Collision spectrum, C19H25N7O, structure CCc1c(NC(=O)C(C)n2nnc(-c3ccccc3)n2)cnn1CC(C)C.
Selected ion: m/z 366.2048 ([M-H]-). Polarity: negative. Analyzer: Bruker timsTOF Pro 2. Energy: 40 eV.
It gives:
mz,intensity,formula
89.039,11,
117.045,100,C7H5N2-
145.052,56,C7H5N4-
